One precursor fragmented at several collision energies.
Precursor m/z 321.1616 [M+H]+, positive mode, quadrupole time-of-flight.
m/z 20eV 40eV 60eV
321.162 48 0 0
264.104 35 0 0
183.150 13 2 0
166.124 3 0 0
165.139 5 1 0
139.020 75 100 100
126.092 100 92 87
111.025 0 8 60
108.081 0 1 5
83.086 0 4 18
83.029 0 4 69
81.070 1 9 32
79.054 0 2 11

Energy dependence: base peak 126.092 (C7H12NO+) at low CE -> 139.020 (C7H4FO2+) at high CE.
Fragments: 264.104 C14H15FNO3+, 183.150 C10H19N2O+, 139.020 C7H4FO2+, 126.092 C7H12NO+, 111.025 C6H4FO+, 83.086 C6H11+, 83.029 C5H4F+, 81.070 C6H9+
Formula: C17H21FN2O3
Smiles: O=C(NC1CCCC(C(=O)NC2CC2)C1)c1cc(F)ccc1O
